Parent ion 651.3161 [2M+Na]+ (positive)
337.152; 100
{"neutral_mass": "314.1630", "formula": "C18H22N2O3", "instrument": "Bruker timsTOF Pro 2", "collision_energy": "40 eV", "ccs": "258.3"}
